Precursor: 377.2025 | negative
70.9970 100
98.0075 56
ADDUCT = [M-H]-
NEUTRAL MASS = 378.2089
FORMULA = C19H30N4O2S
FRAGMENTS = 98.0075 C4H4NS-
RDBE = 7
SMILES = Cc1ncsc1C(=O)NC1CCN(C(=O)NC2CCCCCCC2)CC1
INSTRUMENT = Bruker timsTOF Pro 2
COLLISION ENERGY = 60 eV
CCS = 207.6
